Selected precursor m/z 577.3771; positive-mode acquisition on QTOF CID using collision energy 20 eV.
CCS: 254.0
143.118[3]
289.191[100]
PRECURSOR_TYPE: [2M+H]+
Write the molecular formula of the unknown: C17H24N2O2
Ion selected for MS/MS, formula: C34H49N4O4+
Annotated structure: COc1cccc2c1CCC2NC(=O)NC1CCCCC1
Record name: 1-cyclohexyl-3-(4-methoxy-2,3-dihydro-1H-inden-1-yl)urea
